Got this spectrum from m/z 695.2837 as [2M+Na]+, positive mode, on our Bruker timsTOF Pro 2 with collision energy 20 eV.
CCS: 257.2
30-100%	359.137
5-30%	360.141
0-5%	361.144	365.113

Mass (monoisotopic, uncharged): 336.1474
What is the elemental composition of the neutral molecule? C20H20N2O3
